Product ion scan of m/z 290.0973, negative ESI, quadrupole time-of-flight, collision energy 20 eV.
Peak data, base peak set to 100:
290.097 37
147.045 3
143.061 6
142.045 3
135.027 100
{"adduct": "[M-H]-", "neutral_mass": "291.1041", "candidate_formulas": "C12H11F2N7 (+0.6 ppm), C14H17N3O2S (+1.5 ppm), C9H12F3N7O (-3.3 ppm), C7H17F3N5O2P (-9.0 ppm); 36 CHNOPSFCl formulas within 10 ppm", "formula": "C14H17N3O2S", "fragments": "147.045 C9H7O2-", "smiles": "CC(C)c1nsc(NC(Cc2ccccc2)C(=O)O)n1", "name": "(2R)-3-phenyl-2-{[3-(propan-2-yl)-1,2,4-thiadiazol-5-yl]amino}propanoic acid"}
